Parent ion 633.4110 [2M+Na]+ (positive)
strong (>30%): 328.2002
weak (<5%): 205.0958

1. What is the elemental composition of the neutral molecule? C17H27N3O2
2. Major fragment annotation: 328.2002 C17H27N3NaO2+
3. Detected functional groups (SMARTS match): amide, urea, pyrrolidine
4. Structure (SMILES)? O=C(CCNC(=O)N1CC2CC=CCC2C1)NC1CCCC1
5. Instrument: Bruker timsTOF Pro 2
6. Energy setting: 40 eV
7. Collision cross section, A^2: 259.1
